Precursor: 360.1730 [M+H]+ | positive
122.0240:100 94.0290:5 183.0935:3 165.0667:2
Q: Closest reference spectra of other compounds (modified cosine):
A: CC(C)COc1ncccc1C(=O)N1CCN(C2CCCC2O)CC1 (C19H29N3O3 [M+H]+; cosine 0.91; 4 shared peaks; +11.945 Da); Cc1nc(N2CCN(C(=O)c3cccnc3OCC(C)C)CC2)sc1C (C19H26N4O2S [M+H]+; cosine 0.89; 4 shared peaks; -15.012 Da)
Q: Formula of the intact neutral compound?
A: C19H22FN3O3
Q: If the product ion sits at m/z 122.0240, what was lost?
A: C13H19FN2O
Q: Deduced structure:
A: C(Oc1ccc(C(=O)N(C)CC(=O)Nc2ccc(F)cc2)cn1)C(C)C
Q: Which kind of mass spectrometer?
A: Bruker timsTOF Pro 2
Q: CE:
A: 40 eV
Q: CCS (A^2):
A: 197.8
